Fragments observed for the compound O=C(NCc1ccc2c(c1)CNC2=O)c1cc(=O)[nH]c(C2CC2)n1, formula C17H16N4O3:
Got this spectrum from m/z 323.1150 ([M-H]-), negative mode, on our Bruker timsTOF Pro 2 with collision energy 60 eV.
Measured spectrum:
strong (>30%): 66.0354 135.0561 [C7H7N2O-]
medium (5-30%): 109.0412 [C5H5N2O-] 132.0451 [C8H6NO-] 133.0409 [C7H5N2O-] 144.0449 [C9H6NO-]
weak (<5%): 94.0173 [C4H2N2O-]
